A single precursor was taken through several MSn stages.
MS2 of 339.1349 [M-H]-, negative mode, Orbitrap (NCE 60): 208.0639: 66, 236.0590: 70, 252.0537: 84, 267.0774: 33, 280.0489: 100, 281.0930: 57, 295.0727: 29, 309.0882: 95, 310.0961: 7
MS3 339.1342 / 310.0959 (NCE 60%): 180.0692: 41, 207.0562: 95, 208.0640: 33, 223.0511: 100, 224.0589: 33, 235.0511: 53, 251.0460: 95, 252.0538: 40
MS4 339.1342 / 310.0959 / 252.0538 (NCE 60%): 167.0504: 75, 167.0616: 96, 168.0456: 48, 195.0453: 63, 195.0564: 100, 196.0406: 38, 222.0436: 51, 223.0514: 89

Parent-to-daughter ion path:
C19H19N2O4-, minus C2H5 gives C17H14N2O4-, minus C3H6O gives C14H8N2O3-
1. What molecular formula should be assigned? C19H20N2O4
2. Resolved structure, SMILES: CCOc1ccc(-c2[nH]ncc2-c2ccc(OC)c(OC)c2)c(O)c1
